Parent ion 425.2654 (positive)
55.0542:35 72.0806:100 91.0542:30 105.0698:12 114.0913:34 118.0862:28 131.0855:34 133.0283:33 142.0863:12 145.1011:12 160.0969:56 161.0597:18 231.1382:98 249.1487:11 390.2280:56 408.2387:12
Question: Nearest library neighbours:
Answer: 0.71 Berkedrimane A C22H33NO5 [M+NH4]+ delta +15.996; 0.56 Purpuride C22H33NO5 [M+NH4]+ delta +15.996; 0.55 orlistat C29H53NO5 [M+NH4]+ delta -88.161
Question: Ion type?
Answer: [M+NH4]+
Question: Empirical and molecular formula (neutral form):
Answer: C22H33NO6
Question: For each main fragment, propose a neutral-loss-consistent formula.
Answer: 231.1382 C15H19O2+, 160.0969 C7H14NO3+, 72.0806 C4H10N+
Question: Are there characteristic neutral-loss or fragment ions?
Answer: 72.0806 = valine immonium
Question: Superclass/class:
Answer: Naphthofurans
Question: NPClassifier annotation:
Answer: Terpenoids; Sesquiterpenoids
Question: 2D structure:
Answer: CC(=O)NC(C(=O)OC1CCC(C)(C)C2CC=C3C(=O)OCC3(O)C12C)C(C)C
Question: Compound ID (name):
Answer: Berkedrimane B
Question: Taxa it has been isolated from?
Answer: Penicillium solitum
Question: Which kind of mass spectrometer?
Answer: Orbitrap ID-X, MSn scans merged into one pseudo-MS2
Question: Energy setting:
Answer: merged NCE 15/20/40/60
